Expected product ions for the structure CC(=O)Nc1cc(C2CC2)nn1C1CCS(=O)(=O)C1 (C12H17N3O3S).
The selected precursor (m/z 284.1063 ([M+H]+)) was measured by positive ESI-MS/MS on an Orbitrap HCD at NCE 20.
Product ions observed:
284.107 [100] "C12H18N3O3S+", 166.098 [30] "C8H12N3O+", 242.096 [22] "C10H16N3O2S+", 148.087 [6] "C8H10N3+", 119.016 [3] "C4H7O2S+"
